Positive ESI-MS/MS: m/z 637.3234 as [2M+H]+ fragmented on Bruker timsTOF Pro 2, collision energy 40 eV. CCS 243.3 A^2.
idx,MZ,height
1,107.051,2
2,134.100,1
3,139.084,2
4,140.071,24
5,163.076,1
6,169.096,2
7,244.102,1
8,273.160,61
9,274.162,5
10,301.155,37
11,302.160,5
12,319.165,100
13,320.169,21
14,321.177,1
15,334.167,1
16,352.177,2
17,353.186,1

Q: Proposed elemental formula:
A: C17H22N2O4
Q: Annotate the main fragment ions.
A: 319.165 C17H23N2O4+, 301.155 C17H21N2O3+, 273.160 C16H21N2O2+
Q: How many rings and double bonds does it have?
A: 8
Q: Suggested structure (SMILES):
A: CN1CCC(C(=O)NCC(C)(C(=O)O)c2ccccc2)CC1=O
